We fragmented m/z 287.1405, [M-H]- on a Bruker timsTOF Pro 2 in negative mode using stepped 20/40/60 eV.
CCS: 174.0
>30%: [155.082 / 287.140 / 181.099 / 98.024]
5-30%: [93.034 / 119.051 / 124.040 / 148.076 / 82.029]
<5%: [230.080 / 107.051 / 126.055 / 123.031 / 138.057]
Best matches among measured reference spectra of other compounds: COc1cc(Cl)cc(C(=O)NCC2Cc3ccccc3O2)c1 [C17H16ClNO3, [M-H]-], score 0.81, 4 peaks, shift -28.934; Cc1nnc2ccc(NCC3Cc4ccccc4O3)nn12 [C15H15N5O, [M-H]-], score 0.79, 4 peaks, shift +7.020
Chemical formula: C16H20N2O3
Key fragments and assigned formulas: 181.099 C9H13N2O2-, 155.082 C7H11N2O2-, 119.051 C8H7O-, 98.024 C4H4NO2-, 93.034 C6H5O-
In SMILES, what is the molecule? CCN1CC(C(=O)NC2COc3ccccc3C2)CC1=O
